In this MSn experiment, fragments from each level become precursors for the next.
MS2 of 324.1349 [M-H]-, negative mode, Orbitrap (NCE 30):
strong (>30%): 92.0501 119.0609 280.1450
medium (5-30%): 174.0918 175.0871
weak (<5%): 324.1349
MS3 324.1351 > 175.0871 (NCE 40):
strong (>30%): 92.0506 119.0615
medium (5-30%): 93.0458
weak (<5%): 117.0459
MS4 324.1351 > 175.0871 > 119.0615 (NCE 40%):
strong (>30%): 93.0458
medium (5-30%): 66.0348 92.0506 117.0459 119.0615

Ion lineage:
C18H18N3O3- -(C8H7NO2)-> C10H11N2O- -(C3H4O)-> C7H7N2-
Write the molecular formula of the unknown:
C18H19N3O3
Report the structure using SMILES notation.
c1(N2CCCC(C(=O)Nc3ccccc3)C2)cccc(C(=O)O)n1
